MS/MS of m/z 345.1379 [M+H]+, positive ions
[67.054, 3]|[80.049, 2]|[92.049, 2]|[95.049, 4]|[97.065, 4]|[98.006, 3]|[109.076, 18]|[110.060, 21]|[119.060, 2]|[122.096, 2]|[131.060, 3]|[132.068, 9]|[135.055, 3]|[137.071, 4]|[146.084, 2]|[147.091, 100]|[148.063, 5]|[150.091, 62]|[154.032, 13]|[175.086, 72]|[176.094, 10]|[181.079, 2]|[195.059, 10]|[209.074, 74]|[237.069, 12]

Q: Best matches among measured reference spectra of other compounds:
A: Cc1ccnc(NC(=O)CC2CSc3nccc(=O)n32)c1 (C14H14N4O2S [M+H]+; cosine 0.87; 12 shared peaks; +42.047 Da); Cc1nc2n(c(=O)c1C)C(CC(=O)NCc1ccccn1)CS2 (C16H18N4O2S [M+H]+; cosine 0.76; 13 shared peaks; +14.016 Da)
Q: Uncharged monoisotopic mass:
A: 344.1307
Q: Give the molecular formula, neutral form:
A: C17H20N4O2S
Q: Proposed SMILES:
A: Cc1cccnc1NC(=O)CC1CSc2nc(C(C)C)cc(=O)n21
Q: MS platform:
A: Orbitrap ID-X
Q: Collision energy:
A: 60% (normalized)
